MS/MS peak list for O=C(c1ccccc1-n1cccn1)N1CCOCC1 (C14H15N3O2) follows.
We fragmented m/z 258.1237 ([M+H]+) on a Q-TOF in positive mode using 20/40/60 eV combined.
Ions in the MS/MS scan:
mz & Abund & Ion \\
76.0319 & 2 & C6H4+ \\
89.0388 & 3 & C7H5+ \\
114.0333 & 2 & C8H4N+ \\
116.0504 & 12 & C8H6N+ \\
130.0274 & 2 &  \\
130.0386 & 2 &  \\
142.0550 & 5 & C9H6N2+ \\
143.0604 & 4 & C9H7N2+ \\
144.0444 & 3 & C9H6NO+ \\
145.0419 & 4 &  \\
171.0567 & 100 & C10H7N2O+ \\
